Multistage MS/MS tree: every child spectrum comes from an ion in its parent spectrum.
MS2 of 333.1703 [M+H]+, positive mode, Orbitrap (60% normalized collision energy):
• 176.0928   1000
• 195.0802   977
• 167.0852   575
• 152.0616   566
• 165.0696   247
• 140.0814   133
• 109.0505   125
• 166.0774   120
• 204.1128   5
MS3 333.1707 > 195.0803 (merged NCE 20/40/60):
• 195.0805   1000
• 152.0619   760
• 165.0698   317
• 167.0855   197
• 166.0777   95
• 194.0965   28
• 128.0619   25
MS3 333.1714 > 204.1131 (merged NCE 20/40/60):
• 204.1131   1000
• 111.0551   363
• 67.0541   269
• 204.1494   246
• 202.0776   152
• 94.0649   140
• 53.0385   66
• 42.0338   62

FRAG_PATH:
C20H21N4O+ -(C6H10N4)-> C14H11O+
Question: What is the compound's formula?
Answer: C20H20N4O
Question: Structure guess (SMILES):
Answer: Cc1ccc(-c2ccc(C(=O)N3CC(Cn4ccnn4)C3)cc2)cc1
